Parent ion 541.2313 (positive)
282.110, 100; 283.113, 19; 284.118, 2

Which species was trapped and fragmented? [2M+Na]+. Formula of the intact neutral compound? C15H17NO3. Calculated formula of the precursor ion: C30H34N2NaO6+. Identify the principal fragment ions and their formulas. 282.110 C15H17NNaO3+. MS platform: Bruker timsTOF Pro 2. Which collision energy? 40 eV. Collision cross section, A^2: 236.4.
